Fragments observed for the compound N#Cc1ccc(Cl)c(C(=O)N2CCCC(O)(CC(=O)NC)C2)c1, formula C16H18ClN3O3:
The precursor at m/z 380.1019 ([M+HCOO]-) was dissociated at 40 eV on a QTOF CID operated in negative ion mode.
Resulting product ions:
**Large (30-100%)** 225.067 [C13H9N2O2-] 169.041 [C10H5N2O-]
**Medium (5-30%)** 298.122 [C16H16N3O3-] 182.049
**Small (0-5%)** 267.079 223.087 [C14H11N2O-] 241.099 [C14H13N2O2-] 197.035 [C11H5N2O2-] 118.030 [C7H4NO-]
CCS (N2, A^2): 180.7
